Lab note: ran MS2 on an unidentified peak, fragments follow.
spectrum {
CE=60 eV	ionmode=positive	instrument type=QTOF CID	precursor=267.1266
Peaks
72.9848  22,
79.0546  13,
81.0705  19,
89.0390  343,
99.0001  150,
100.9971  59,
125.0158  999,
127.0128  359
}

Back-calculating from [M+H]+, 267.1266 - 1.0073 yields a neutral mass of 266.1193 Da.
Taking C14H19ClN2O from the 19 candidates at 10 ppm (+2.8 ppm error, RDBE 6).
Product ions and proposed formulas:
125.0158 C7H6Cl+, loss of C7H14N2O; chlorobenzyl
89.0390 C7H5+, loss of C7H15ClN2O
It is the C14H19ClN2O compound drawn as NC(=O)C1(NCc2cccc(Cl)c2)CCCCC1.
